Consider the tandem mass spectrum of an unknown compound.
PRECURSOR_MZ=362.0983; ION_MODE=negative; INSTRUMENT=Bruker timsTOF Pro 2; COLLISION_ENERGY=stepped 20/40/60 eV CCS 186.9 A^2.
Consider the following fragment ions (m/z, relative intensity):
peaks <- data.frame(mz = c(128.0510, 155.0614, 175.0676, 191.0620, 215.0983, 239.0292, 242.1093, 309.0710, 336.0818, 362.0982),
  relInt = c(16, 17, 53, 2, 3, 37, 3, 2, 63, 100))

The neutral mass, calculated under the [M-H]- assumption, is 362.0983 + 1.0073 = 363.1056 Da.
formula_candidates=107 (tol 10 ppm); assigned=C17H18FN3O3S; error=+0.8 ppm; rdbe=10
So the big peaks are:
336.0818 C15H15FN3O3S-, loss of acetylene (C2H2)
239.0292 C10H8FN2O2S-, loss of C7H9NO
175.0676 C10H8FN2-, loss of C7H9NO3S
155.0614 C10H7N2-, loss of C7H10FNO3S
It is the C17H18FN3O3S compound drawn as C#CC(NS(=O)(=O)c1ccc(-n2cc(C)cn2)c(F)c1)C1CCOC1.
